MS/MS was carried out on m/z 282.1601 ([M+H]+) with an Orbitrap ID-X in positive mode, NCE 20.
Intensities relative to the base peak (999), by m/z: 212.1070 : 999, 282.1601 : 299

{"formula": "C17H19N3O", "class": "Organonitrogen compounds / Amines", "smiles": "Cc1ccc(N(CC2=NCCN2)c2cccc(O)c2)cc1", "name": "phentolamine"}
